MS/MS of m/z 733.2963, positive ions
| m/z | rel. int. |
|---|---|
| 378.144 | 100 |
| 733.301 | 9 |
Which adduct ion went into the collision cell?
[2M+Na]+
Top-ranked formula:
C19H21N3O4
Which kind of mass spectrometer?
Bruker timsTOF Pro 2
Which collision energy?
20 eV
CCS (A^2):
250.2
